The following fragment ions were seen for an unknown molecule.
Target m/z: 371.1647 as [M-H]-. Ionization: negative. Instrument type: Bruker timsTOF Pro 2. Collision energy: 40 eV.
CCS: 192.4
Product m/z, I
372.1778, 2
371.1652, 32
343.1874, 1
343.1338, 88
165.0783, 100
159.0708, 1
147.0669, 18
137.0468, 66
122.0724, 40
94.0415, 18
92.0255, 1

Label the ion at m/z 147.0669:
C7H7N4-
Composition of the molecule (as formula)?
C20H25ClN4O
What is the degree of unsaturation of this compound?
10
Functional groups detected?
amide, benzene ring, pyrazole, aryl chloride
Structure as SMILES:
c1nn2c(c1C(=O)NC1CCCCCC1c1ccc(Cl)cc1)NCCC2
